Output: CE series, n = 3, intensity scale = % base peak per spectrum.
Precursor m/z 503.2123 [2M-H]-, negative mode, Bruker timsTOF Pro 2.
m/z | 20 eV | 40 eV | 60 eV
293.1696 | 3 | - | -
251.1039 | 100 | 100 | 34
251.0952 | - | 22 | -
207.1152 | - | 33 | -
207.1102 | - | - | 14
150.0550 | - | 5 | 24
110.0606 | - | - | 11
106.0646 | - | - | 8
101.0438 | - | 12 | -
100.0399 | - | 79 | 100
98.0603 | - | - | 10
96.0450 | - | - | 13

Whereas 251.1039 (C12H15N2O4-) is the most intense fragment under gentle conditions, 100.0399 (C4H6NO2-) prevails under harsh ones.
{"formula": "C12H16N2O4", "smiles": "Cc1noc(C)c1CCC(=O)NC1(C(=O)O)CC1"}
